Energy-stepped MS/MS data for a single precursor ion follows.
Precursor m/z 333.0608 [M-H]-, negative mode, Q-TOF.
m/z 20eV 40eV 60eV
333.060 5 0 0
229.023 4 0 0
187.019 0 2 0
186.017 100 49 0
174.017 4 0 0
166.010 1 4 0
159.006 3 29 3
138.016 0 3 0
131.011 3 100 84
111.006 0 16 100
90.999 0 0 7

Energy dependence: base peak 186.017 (C8H3F3NO-) at low CE -> 111.006 (C6HF2-) at high CE.
{"fragments": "186.017 C8H3F3NO-; 159.006 C7H2F3O-; 131.011 C6H2F3-; 111.006 C6HF2-", "formula": "C15H9F3N4O2", "smiles": "O=C(NCc1nc(-c2ccccn2)no1)c1cc(F)c(F)c(F)c1"}
